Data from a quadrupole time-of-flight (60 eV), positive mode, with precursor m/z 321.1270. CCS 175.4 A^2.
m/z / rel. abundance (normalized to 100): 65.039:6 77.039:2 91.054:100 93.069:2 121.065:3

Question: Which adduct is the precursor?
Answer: [M+H]+
Question: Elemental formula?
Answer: C16H20N2O3S
Question: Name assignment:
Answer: 3-({[(2-methoxyphenyl)methyl]amino}methyl)-N-methylbenzene-1-sulfonamide
Question: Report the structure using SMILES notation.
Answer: CNS(=O)(=O)c1cccc(CNCc2ccccc2OC)c1
